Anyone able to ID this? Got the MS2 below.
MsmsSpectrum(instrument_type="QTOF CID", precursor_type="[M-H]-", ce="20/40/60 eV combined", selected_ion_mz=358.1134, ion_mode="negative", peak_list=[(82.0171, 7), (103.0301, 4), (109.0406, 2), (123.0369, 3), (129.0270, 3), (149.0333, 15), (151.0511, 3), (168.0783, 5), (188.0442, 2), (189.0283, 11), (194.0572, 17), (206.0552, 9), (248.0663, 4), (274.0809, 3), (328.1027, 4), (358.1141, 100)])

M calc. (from [M-H]-): 358.1134 + 1.0073 = 359.1207 Da
Mass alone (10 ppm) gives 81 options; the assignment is C14H16F3N5O3, error +0.4 ppm, RDBE 8.
Taking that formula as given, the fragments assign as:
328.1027 C13H13F3N5O2-, loss of formaldehyde (CH2O)
206.0552 C7H7F3N3O-, loss of C7H8N2O2
194.0572 C8H8N3O3-, loss of C6H7F3N2
189.0283 C7H4F3N2O-, loss of C7H11N3O2
168.0783 C7H10N3O2-, loss of C7H5F3N2O
149.0333 C5H4F3N2-, loss of C9H11N3O3
103.0301 C6H3N2-, loss of C8H12F3N3O3
Cleavage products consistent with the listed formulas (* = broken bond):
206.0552 *NC(=O)Cn1cc(C)c(C(F)(F)F)n1
194.0572 *C(=O)NC1COCC1Oc1cn[nH]c1
189.0283 *C(=O)Cn1cc(C)c(C(F)(F)F)n1
168.0783 *NC1COCC1Oc1cn[nH]c1
Result: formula C14H16F3N5O3, SMILES Cc1cn(CC(=O)NC2COCC2Oc2cn[nH]c2)nc1C(F)(F)F
